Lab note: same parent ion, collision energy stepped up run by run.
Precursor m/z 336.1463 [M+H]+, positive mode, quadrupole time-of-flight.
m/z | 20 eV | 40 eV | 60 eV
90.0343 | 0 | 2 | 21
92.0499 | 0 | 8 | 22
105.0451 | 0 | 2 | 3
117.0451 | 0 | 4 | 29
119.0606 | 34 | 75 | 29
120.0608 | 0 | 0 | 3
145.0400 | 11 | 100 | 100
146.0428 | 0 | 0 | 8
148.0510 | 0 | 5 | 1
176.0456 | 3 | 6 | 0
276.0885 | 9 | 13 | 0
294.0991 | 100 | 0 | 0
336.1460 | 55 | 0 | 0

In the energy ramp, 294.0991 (C15H12N5O2+) starts as the base peak and 145.0400 (C8H5N2O+) ends as it.
1. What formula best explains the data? C18H17N5O2
2. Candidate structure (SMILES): CC(C)n1nc(-c2ccco2)cc1NC(=O)c1cnn2ccccc12
3. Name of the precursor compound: N-[3-(furan-2-yl)-1-(propan-2-yl)-1H-pyrazol-5-yl]pyrazolo[1,5-a]pyridine-3-carboxamide
